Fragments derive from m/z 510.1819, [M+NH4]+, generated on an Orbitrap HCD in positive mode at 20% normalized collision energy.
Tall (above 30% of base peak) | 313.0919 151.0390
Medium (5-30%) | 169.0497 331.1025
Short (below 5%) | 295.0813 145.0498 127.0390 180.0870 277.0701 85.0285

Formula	C20H28O14
Smiles	C1(O)C(COC(=O)c2ccc(O)c(OC)c2)OC(OC2(CO)OC(CO)C(O)C2O)C(O)C1O
Name	6-O-Vanilloylsucrose
